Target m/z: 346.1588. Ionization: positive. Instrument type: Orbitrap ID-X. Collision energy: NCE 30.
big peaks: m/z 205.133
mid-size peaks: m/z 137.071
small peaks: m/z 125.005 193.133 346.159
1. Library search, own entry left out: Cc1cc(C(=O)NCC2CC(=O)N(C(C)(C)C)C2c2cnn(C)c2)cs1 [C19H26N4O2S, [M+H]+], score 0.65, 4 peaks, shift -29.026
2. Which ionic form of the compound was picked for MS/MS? [M+H]+
3. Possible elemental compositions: C18H20F5N (-0.2 ppm), C10H25ClFN7OS (+0.4 ppm), C14H26ClF2NO4 (-0.9 ppm), C18H23N3O2S (+1.2 ppm), C15H22ClF2N5 (-4.8 ppm); 28 CHNOPSFCl formulas within 5 ppm
4. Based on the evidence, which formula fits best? C18H23N3O2S
5. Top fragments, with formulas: 205.133 C12H17N2O+, 137.071 C7H9N2O+
6. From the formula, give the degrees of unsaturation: 9
7. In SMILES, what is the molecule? Cc1csc(C(=O)NCc2nn(C3CCCC3)c3c2COCC3)c1
